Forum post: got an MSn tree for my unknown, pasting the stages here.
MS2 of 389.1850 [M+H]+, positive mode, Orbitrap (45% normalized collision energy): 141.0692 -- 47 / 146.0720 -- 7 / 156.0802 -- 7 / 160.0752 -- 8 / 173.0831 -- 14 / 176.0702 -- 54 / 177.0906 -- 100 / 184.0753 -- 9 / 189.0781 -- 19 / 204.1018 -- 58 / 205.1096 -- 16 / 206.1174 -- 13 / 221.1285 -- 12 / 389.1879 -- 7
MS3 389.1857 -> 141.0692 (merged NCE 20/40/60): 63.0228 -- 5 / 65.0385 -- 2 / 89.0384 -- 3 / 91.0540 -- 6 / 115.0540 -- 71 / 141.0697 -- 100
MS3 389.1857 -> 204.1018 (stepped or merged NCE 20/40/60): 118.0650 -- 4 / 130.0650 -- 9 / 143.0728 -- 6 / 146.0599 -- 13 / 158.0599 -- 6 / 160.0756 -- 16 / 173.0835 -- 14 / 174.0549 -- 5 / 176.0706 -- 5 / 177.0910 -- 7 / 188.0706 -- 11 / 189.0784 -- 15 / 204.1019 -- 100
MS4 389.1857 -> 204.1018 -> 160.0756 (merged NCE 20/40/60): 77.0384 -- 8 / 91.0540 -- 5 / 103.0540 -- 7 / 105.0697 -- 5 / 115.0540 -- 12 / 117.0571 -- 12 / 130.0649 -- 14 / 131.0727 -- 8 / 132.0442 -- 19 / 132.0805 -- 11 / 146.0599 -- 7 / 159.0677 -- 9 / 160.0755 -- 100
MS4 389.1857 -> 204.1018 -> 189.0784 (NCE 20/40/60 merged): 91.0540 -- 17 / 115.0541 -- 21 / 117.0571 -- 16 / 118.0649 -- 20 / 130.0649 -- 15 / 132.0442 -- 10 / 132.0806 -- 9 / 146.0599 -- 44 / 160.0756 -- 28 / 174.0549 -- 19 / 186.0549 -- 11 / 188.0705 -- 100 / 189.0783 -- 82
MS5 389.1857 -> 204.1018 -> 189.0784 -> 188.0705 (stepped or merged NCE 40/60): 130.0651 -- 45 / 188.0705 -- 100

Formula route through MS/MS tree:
C24H25N2O3+ -(C13H16N2O3)-> C11H9+
C24H25N2O3+ -(C12H11NO)-> C12H14NO2+ -(C2H4O)-> C10H10NO+
C24H25N2O3+ -(C12H11NO)-> C12H14NO2+ -(CH3)-> C11H11NO2+ -(H)-> C11H10NO2+
FORMULA	C24H24N2O3
SMILES	COc1cc2c(cc1OC)C(=NNC(=O)Cc1cccc3ccccc13)CCC2
